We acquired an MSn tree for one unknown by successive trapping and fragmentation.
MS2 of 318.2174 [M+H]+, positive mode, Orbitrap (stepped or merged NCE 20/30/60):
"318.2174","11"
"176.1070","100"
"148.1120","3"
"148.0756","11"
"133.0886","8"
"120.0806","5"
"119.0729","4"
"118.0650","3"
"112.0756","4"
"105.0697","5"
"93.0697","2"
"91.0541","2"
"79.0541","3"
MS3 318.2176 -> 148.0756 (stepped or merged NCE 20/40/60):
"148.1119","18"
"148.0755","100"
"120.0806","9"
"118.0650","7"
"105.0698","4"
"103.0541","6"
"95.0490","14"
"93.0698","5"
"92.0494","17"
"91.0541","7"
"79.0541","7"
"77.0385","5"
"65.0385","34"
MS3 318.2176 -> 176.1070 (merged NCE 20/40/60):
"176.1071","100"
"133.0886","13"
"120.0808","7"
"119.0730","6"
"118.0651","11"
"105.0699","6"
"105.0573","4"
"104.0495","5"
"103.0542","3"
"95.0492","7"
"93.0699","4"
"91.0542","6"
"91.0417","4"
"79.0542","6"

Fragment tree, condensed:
C18H28N3O2+ -(C9H18N2O)-> C9H10NO+
C18H28N3O2+ -(C7H14N2O)-> C11H14NO+
{"formula": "C18H27N3O2", "name": "N,N-diethyl-4-{octahydropyrazino[2,1-c][1,4]oxazine-8-carbonyl}aniline", "smiles": "CCN(CC)c1ccc(C(=O)N2CCN3CCOCC3C2)cc1"}
